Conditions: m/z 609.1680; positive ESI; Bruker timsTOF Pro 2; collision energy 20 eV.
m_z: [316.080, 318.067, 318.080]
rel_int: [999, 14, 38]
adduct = [2M+Na]+
formula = C12H17F2NO3S
